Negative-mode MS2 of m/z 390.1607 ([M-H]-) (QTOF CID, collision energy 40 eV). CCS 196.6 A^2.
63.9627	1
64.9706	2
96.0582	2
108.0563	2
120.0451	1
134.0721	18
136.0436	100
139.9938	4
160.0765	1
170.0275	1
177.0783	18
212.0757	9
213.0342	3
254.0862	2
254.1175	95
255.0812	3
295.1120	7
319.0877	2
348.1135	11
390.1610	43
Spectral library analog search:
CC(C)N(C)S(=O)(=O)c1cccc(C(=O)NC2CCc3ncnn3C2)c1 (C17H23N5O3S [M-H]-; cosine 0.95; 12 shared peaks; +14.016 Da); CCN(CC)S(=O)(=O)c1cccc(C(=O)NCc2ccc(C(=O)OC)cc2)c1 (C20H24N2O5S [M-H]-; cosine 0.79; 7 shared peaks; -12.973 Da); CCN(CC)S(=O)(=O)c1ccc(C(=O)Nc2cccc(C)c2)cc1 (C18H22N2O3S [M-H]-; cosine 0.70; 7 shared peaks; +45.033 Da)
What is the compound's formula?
C18H25N5O3S
Write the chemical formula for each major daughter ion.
348.1135 C15H18N5O3S-, 212.0757 C10H14NO2S-, 177.0783 C8H9N4O-, 136.0436 C4H10NO2S-, 134.0721 C7H8N3-
Unsaturation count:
9
In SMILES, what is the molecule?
Cc1nc2n(n1)CC(NC(=O)c1cccc(S(=O)(=O)N(C)C(C)C)c1)CC2
Common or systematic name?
3-[methyl(propan-2-yl)sulfamoyl]-N-{2-methyl-5H,6H,7H,8H-[1,2,4]triazolo[1,5-a]pyridin-6-yl}benzamide
